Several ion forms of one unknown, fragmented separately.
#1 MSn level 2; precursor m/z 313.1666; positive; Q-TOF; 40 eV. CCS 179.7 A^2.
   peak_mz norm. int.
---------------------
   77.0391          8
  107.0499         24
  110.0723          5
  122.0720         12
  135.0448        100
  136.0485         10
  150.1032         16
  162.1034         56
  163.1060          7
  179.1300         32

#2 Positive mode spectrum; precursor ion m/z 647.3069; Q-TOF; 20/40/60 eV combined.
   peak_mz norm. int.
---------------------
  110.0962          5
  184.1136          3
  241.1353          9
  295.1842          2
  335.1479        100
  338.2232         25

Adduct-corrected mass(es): 312.1593 from 313.1666 as [M+H]+, 312.1588 from 647.3069 as [2M+Na]+.
Give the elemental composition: C17H20N4O2
Peak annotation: from the [M+H]+ precursor, 179.1300 C9H15N4+; 162.1034 C9H12N3+; 150.1032 C8H12N3+; 135.0448 C8H7O2+; 107.0499 C7H7O+
Give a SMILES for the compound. Cc1cc(O)ccc1C(=O)NCc1nnc(C2CC2)n1C1CC1
